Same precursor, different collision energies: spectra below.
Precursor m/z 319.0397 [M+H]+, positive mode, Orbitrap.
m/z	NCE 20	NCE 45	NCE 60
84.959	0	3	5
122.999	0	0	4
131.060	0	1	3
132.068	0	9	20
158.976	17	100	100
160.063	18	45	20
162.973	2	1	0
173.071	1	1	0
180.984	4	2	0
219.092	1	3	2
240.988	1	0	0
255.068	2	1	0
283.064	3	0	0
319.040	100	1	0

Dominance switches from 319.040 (C16H13Cl2N2O+) to 158.976 (C7H5Cl2+) across the collision energy range.
- Give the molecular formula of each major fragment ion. 160.063 C9H8N2O+, 158.976 C7H5Cl2+, 132.068 C8H8N2+
- MolecularFormula: C16H12Cl2N2O
- Output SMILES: Cc1nc2ccccc2n(Cc2c(Cl)cccc2Cl)c1=O
